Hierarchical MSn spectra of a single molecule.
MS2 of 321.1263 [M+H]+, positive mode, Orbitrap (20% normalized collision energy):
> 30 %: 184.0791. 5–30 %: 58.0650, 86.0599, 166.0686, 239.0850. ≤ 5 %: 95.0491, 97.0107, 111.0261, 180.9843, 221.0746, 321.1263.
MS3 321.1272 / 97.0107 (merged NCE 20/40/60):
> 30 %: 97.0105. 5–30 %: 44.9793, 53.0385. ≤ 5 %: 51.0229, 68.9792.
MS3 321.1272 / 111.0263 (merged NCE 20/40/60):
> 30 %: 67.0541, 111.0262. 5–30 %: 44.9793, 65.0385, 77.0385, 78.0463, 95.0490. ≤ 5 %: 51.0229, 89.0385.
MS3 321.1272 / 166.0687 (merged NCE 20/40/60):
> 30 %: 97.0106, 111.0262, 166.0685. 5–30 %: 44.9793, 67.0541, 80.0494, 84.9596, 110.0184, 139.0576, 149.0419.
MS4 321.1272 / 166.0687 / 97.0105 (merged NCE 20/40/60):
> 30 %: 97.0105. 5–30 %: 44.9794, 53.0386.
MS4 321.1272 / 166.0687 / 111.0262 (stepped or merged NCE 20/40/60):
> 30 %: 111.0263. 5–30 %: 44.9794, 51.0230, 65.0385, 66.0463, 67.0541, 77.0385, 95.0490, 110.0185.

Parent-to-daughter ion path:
C16H21N2O3S+, minus C11H16N2O3 gives C5H5S+
C16H21N2O3S+, minus C10H14N2O3 gives C6H7S+
C16H21N2O3S+, minus C7H9NO3 gives C9H12NS+, minus C4H7N gives C5H5S+
C16H21N2O3S+, minus C7H9NO3 gives C9H12NS+, minus C3H5N gives C6H7S+
Question: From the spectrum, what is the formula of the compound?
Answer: C16H20N2O3S
Question: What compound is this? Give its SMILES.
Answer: c1cscc1C1CN(C(=O)NCCc2ccco2)CC(C)O1
